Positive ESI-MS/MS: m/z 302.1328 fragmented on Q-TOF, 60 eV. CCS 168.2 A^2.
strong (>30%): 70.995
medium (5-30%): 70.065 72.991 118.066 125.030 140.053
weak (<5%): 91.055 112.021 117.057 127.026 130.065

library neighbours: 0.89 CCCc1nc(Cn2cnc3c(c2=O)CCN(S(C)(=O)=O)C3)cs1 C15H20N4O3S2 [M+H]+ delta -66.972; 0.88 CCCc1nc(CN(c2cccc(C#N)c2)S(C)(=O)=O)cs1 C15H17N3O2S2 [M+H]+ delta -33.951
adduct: [M+H]+
candidate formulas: C16H19N3OS (+2.1 ppm), C11H14F3N7 (-2.5 ppm), C10H21F2N3O3S (-5.5 ppm), C12H19N3O6 (-6.2 ppm), C10H19ClF3N5 (-8.6 ppm); 34 CHNOPSFCl formulas within 10 ppm
formula: C16H19N3OS
fragments: 140.053 C7H10NS+; 125.030 C6H7NS+; 118.066 C8H8N+
smiles: CCCc1nc(CN2c3ccccc3CC2C(N)=O)cs1
